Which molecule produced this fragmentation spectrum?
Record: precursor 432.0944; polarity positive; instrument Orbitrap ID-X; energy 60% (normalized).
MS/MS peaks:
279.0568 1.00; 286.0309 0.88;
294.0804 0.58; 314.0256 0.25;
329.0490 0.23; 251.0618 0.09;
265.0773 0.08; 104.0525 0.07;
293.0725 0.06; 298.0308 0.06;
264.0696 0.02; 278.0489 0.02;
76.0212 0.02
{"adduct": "[M+H]+", "formula": "C21H19ClFN3O2S", "smiles": "COc1ccc(Nc2c(C(=O)N3CCSCC3)cnc3ccc(F)cc23)cc1Cl"}
